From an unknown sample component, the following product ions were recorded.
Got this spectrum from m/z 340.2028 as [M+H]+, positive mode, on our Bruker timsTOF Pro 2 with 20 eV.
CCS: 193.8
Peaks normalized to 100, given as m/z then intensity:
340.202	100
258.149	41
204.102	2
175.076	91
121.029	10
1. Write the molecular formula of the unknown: C20H25N3O2
2. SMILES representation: Cc1nccn1C1CCCN(C(=O)c2ccc(OCC3CC3)cc2)C1
